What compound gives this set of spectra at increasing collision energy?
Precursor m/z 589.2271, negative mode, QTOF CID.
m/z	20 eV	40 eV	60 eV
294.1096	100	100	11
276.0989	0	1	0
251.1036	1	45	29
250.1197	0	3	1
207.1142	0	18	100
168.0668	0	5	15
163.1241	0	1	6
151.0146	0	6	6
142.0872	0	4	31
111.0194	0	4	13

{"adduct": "[2M-H]-", "fragments": "294.1096 C13H16N3O5-; 168.0668 C8H10NO3-; 142.0872 C7H12NO2-; 111.0194 C4H3N2O2-", "formula": "C13H17N3O5", "smiles": "O=C(Cn1ccc(=O)[nH]c1=O)NC1(C(=O)O)CCCCC1"}
